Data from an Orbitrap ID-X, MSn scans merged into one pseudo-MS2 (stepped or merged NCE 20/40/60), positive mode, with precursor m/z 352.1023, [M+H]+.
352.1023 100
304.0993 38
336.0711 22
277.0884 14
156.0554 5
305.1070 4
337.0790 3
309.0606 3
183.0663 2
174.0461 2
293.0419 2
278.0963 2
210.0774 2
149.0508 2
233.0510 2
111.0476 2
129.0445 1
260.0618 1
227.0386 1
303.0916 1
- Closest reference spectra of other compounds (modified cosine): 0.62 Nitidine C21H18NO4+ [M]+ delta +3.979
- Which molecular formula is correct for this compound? C18H14FN5S
- Peak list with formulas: 337.0790 C17H12FN5S+; 336.0711 C17H11FN5S+; 305.1070 C17H12FN5+; 304.0993 C17H11FN5+
- Can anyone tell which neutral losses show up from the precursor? CH3 (a methyl radical) to 337.0790, CH4S (methanethiol) to 304.0993
- Structure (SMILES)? CSc1nn(-c2ccccc2)c2ncnc(Nc3ccc(F)cc3)c12
